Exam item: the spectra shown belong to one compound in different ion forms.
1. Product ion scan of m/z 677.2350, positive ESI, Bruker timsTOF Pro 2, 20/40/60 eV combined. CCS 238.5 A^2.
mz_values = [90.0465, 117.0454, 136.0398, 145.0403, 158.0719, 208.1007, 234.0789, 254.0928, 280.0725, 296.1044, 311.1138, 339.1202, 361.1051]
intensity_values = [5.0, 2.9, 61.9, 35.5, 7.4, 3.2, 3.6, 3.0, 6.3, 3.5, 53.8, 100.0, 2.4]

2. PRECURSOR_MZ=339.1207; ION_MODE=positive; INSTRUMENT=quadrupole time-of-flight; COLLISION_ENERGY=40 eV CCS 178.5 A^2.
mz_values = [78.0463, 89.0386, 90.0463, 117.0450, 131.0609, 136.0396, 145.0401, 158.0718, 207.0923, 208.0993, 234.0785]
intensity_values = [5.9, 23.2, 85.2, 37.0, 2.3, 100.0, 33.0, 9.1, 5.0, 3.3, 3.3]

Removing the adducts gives 338.1139 from 677.2350 as [2M+H]+, 338.1134 from 339.1207 as [M+H]+.
formula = C16H14N6O3
fragments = from the [M+H]+ precursor, 145.0401 C8H5N2O+; 136.0396 C7H6NO2+; 117.0450 C7H5N2+; 90.0463 C7H6+; 89.0386 C7H5+
smiles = CN(Cc1cccc([N+](=O)[O-])c1)C(=O)c1cccc(-n2cnnn2)c1
